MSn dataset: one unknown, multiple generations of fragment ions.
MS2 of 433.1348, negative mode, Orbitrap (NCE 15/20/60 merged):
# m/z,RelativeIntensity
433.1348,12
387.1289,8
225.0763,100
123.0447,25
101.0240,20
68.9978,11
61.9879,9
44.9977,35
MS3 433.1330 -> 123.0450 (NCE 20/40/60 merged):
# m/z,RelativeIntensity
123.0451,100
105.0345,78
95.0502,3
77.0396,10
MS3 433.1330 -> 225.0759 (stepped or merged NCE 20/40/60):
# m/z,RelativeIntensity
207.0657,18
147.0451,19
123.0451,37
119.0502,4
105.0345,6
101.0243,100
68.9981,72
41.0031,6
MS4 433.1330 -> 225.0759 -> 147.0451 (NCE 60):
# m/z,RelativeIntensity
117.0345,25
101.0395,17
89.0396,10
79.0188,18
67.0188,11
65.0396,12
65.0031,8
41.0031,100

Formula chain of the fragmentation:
C18H25O12- -(C11H18O10)-> C7H7O2-
C18H25O12- -(C7H12O7)-> C11H13O5- -(C2H6O3)-> C9H7O2-
{"adduct": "[M+HCOO]-", "formula": "C17H24O10", "class": "Prenol lipids / Terpene glycosides", "smiles": "COC(=O)C1=COC(OC2OC(CO)C(O)C(O)C2O)C2C(CO)=CCC12", "name": "Geniposide", "main_family": "Rubiaceae"}
